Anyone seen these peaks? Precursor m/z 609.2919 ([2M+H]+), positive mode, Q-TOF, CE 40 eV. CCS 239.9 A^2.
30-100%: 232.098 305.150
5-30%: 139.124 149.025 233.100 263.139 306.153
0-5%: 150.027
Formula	C16H20N2O4
Smiles	CC(=O)N(C)C1CCN(C(=O)c2ccc(C(=O)O)cc2)CC1
